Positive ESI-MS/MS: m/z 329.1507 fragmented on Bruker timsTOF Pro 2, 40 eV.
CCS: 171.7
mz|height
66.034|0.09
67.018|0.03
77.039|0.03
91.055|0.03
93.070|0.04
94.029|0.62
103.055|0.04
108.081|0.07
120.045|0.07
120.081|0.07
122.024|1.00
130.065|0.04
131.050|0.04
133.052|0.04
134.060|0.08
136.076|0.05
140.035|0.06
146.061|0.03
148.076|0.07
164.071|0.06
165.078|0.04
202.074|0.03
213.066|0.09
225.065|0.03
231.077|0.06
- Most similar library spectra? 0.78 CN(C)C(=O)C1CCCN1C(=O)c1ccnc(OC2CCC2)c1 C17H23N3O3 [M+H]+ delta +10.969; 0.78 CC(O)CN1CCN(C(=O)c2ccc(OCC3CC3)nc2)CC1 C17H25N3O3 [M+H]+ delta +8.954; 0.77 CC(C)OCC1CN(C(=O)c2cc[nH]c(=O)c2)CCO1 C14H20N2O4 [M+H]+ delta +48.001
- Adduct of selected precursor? [M+H]+
- Monoisotopic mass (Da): 328.1423
- What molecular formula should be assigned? C18H20N2O4
- Elemental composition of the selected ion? C18H21N2O4+
- Fragment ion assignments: 213.066 C12H9N2O2+; 134.060 C8H8NO+; 122.024 C6H4NO2+; 120.081 C8H10N+; 120.045 C7H6NO+; 108.081 C7H10N+; 94.029 C5H4NO+; 66.034 C4H4N+
- SMILES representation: c1cc(C(=O)Nc2ccccc2OC2COC2)cc(=O)n1C(C)C
